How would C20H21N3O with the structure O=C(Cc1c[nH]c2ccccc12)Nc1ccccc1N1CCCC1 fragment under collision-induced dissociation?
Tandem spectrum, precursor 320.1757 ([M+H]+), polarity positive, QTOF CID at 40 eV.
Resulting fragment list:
MZ = [121.076, 130.066, 144.081, 147.056, 158.061, 161.108, 163.123];
relInt = [3, 100, 5, 2, 12, 4, 19];
annotation = ["C7H9N2+", "C9H8N+", "C10H10N+", "C8H7N2O+", "C10H8NO+", "C10H13N2+", "C10H15N2+"]
CCS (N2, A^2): 177.1
